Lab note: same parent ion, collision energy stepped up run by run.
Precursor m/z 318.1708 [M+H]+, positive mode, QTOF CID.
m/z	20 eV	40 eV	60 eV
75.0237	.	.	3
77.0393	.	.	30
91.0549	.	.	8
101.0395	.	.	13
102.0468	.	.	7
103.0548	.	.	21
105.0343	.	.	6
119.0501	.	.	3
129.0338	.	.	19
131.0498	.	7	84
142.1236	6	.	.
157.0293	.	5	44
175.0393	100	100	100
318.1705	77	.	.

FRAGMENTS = 175.0393 C10H7O3+, 157.0293 C10H5O2+, 131.0498 C9H7O+, 129.0338 C9H5O+, 103.0548 C8H7+, 101.0395 C8H5+, 77.0393 C6H5+
FORMULA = C18H23NO4
SMILES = C(C)(C)COC1CCN(Cc2ccc3oc(C(=O)O)cc3c2)C1
